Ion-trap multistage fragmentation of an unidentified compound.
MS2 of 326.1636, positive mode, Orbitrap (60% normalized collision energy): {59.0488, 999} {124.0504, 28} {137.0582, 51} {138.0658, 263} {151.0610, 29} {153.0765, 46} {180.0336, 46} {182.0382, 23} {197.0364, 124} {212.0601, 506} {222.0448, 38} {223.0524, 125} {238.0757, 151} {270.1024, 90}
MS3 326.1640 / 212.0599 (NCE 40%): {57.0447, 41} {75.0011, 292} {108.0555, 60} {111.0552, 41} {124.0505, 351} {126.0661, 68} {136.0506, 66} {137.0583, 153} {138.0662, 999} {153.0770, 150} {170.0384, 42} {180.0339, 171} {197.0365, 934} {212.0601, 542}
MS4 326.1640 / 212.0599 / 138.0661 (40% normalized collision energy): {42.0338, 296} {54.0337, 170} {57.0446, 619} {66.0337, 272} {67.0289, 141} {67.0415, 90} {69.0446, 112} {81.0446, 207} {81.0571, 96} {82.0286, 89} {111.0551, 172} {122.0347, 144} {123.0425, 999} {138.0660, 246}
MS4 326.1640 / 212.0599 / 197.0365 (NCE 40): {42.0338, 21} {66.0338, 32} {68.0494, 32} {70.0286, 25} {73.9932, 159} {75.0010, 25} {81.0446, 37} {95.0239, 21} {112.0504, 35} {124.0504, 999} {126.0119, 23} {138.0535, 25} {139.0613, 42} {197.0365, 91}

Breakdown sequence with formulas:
C14H24N5O2S+, minus C7H14O gives C7H10N5OS+, minus CH3 gives C6H7N5OS+
Question: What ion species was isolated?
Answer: [M+H]+
Question: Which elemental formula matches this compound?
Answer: C14H23N5O2S
Question: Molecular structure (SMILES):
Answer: Cn1cc(-c2nnc(SC(C)CC)n2CCOC)c(OC)n1
